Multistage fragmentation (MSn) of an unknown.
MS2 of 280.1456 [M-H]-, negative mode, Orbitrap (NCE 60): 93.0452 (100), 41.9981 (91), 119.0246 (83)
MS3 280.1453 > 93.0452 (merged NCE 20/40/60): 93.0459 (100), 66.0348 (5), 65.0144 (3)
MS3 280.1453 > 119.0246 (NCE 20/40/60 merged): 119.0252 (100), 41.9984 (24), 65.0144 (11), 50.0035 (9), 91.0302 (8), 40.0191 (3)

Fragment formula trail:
C17H18N3O- -(C12H13NO)-> C5H5N2-
C17H18N3O- -(C11H15N)-> C6H3N2O-
1. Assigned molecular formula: C17H19N3O
2. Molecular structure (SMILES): O=C(Nc1ccncc1)N1CCC(Cc2ccccc2)C1
